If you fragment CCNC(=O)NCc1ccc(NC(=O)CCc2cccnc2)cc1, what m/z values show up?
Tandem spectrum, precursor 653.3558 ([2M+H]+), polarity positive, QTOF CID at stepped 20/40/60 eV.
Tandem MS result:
106.0654	70	C7H8N+
133.0781	3
151.0767	3
227.1173	6	C14H15N2O+
239.1186	85	C15H15N2O+
327.1825	100	C18H23N4O2+
